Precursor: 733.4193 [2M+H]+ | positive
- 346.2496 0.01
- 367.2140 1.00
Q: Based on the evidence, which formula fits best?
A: C21H26N4O2
Q: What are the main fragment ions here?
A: 367.2140 C21H27N4O2+
Q: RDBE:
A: 11
Q: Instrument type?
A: Bruker timsTOF Pro 2
Q: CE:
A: 20 eV
Q: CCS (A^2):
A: 264.2
